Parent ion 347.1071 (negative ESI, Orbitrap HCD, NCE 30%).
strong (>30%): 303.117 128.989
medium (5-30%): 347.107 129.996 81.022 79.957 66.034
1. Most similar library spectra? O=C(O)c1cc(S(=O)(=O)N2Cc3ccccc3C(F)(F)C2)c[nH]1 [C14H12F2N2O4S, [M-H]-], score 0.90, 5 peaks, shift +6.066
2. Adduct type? [M-H]-
3. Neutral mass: 348.1144
4. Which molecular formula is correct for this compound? C17H20N2O4S
5. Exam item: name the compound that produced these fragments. 4-[benzyl(1-cyclopropylethyl)sulfamoyl]-1H-pyrrole-2-carboxylic acid
6. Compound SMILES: CC(C1CC1)N(Cc1ccccc1)S(=O)(=O)c1c[nH]c(C(=O)O)c1
